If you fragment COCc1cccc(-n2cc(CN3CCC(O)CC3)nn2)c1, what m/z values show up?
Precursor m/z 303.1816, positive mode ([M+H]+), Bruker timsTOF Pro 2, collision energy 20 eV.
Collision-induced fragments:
84.081	5
102.092	5
110.097	10
112.076	3
114.092	49
120.081	3
128.107	5
138.092	2
142.066	11
144.081	9
174.092	6
202.123	13
203.120	8
214.123	2
225.139	6
228.138	5
231.150	4
257.165	55
275.176	72
303.182	100
